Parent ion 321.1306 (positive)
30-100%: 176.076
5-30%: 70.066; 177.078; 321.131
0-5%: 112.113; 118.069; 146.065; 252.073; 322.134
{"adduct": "[M+H]+", "formula": "C13H24N2O3S2", "diagnostic_ions": "70.066 = pyrrolinium (proline/pyrrolidine immonium)", "groups": "amide; sulfonamide; thioether; pyrrolidine", "smiles": "CCCS(=O)(=O)N1CCCC1C(=O)N1CCSC(C)C1", "instrument": "Bruker timsTOF Pro 2", "collision_energy": "stepped 20/40/60 eV", "ccs": "170.7"}
